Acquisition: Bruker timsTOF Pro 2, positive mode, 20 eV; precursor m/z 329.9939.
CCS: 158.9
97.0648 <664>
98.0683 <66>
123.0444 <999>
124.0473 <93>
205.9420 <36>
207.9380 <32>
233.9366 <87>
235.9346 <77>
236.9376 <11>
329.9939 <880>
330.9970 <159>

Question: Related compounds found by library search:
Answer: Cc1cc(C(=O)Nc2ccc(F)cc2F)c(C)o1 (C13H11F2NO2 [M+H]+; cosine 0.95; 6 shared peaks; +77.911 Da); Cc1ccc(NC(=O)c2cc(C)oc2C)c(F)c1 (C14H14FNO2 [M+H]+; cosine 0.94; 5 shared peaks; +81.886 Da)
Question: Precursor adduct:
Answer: [M+H]+
Question: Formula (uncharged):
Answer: C13H10BrF2NO2
Question: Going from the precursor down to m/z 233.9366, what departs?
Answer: C6H8O
Question: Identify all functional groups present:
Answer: amide, benzene ring, furan, aryl fluoride, aryl bromide
Question: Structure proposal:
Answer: Cc1cc(C(=O)Nc2c(F)cc(F)cc2Br)c(C)o1
